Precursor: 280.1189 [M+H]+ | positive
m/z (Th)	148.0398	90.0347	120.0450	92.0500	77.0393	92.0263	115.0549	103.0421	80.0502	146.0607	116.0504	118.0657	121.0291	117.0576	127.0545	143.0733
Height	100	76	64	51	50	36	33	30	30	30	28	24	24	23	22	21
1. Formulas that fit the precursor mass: C11H18FNO6 (-0.7 ppm), C15H13N5O (-1.4 ppm), C7H15ClFN9 (-2.4 ppm), C14H17NO5 (+3.4 ppm), C14H18ClN3O (-7.9 ppm); 20 CHNOPSFCl formulas within 10 ppm
2. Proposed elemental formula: C14H17NO5
3. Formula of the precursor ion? C14H18NO5+
4. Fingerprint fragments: 77.0393 = phenyl
5. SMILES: COC1CC(C(=O)Nc2cccc(OCC(=O)O)c2)C1
6. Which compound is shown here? 2-[3-(3-methoxycyclobutaneamido)phenoxy]acetic acid
7. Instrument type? Bruker timsTOF Pro 2
8. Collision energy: 60 eV
9. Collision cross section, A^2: 166.6
